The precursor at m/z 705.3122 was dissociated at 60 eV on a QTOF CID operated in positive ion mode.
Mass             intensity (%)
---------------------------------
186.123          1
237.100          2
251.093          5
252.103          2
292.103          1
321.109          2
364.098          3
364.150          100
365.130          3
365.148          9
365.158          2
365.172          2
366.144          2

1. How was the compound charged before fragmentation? [2M+Na]+
2. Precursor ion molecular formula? C32H38N14NaO4+
3. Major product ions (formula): 364.150 C16H19N7NaO2+
4. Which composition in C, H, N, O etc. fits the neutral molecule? C16H19N7O2
5. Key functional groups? amide, benzene ring, piperidine
6. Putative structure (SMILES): CN(C)c1noc(C2CCN(C(=O)c3cccc4nn[nH]c34)CC2)n1
7. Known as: 5-[1-(1H-1,2,3-benzotriazole-7-carbonyl)piperidin-4-yl]-N,N-dimethyl-1,2,4-oxadiazol-3-amine
